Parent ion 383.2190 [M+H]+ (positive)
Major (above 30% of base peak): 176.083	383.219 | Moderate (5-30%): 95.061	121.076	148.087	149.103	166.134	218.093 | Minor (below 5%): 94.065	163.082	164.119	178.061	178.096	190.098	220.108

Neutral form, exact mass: 382.2117. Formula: C20H26N6O2. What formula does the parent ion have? C20H27N6O2+. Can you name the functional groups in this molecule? amide, piperidine, pyrazole, pyrimidine. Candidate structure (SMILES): Cc1nc2cc(O)nn2c(C)c1CCC(=O)N1CCCC(c2cnn(C)c2)C1. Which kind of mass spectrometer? Bruker timsTOF Pro 2. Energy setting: stepped 20/40/60 eV. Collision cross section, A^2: 182.5.
